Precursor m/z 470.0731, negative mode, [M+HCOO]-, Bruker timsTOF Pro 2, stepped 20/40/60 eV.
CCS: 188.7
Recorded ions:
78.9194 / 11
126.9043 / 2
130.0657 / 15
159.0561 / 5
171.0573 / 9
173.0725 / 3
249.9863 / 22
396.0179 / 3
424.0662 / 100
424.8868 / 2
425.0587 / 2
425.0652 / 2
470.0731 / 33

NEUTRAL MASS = 425.0739
PRECURSOR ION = C22H21BrN3O4-
NEUTRAL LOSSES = CH2O2 (formic acid from the adduct) to 424.0662
FORMULA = C21H20BrN3O2
GROUPS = amide; benzene ring; indole; pyrrolidine; aryl bromide
SMILES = NC(=O)c1cn(CC(=O)N2CCCC2c2cccc(Br)c2)c2ccccc12
